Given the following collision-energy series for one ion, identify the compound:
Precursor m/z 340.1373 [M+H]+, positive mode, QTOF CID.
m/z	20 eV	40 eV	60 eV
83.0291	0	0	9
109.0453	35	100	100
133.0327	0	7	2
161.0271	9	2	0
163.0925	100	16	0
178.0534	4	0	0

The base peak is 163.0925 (C11H12F+) when the collision energy is low and 109.0453 (C7H6F+) when it is high.
FRAGMENTS: 163.0925 C11H12F+, 109.0453 C7H6F+
FORMULA: C17H22FNO3S
SMILES: O=C(CC1CCS(=O)(=O)C1)NC(c1ccc(F)cc1)C1CCC1
NAME: N-[cyclobutyl(4-fluorophenyl)methyl]-2-(1,1-dioxo-1lambda6-thiolan-3-yl)acetamide
